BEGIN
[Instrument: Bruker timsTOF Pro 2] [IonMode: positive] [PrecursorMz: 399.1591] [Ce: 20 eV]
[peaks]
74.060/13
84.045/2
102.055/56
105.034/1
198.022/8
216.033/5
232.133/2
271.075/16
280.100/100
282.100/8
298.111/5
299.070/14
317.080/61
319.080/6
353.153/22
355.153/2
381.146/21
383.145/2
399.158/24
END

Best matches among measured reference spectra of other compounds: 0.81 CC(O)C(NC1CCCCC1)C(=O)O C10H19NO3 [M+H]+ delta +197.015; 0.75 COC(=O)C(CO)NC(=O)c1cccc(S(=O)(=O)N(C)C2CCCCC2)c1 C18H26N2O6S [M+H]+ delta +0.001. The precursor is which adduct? [M+H]+. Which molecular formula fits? C18H26N2O6S. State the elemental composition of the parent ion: C18H27N2O6S+. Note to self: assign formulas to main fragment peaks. 381.146 C18H25N2O5S+; 353.153 C17H25N2O4S+; 317.080 C12H17N2O6S+; 299.070 C12H15N2O5S+; 280.100 C14H18NO3S+; 271.075 C11H15N2O4S+; 102.055 C4H8NO2+; 74.060 C3H8NO+. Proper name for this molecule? 2-({3-[cyclohexyl(methyl)sulfamoyl]phenyl}formamido)-3-hydroxybutanoic acid. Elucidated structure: CC(O)C(NC(=O)c1cccc(S(=O)(=O)N(C)C2CCCCC2)c1)C(=O)O.
